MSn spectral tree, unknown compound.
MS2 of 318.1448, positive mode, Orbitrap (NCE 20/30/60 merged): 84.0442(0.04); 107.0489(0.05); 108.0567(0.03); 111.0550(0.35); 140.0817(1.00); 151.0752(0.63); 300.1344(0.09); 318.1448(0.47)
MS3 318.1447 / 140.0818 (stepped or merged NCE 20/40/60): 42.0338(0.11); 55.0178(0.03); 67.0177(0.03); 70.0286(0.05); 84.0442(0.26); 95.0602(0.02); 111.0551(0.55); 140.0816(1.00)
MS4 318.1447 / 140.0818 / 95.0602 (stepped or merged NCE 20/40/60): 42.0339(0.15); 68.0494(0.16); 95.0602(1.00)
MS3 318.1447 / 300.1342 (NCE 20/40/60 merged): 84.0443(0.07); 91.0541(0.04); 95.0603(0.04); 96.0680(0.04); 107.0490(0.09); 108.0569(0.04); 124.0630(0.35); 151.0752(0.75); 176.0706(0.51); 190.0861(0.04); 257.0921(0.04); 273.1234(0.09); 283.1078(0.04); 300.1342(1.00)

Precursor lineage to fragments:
C16H20N3O4+, minus C10H10O3 gives C6H10N3O+, minus CH3NO gives C5H7N2+
C16H20N3O4+, minus H2O gives C16H18N3O3+
{"adduct": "[M+H]+", "formula": "C16H19N3O4", "smiles": "COc1ccc(CC(=O)NCc2nc(=O)cc(C)[nH]2)cc1OC"}
